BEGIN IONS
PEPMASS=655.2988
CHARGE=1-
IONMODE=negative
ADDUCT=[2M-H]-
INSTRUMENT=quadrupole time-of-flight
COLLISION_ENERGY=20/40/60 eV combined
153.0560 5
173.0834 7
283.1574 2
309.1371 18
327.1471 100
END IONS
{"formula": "C17H20N4O3", "fragments": "327.1471 C17H19N4O3-; 309.1371 C17H17N4O2-; 173.0834 C9H9N4-; 153.0560 C8H9O3-", "name": "(1r,4r)-4-{[3-(5-methyl-1H-1,2,4-triazol-3-yl)phenyl]carbamoyl}cyclohexane-1-carboxylic acid", "smiles": "[nH]1nc(-c2cccc(NC(=O)C3CCC(C(=O)O)CC3)c2)nc1C"}
